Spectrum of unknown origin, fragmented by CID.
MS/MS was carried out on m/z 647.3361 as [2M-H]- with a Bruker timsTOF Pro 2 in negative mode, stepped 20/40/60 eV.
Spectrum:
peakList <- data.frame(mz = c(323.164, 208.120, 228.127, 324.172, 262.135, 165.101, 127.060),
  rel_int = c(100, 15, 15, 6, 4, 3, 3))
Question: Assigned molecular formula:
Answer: C14H21FN6O2
Question: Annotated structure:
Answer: Cc1cc(CN2CC(F)CC2CN(C)Cc2nc(=O)[nH][nH]2)on1
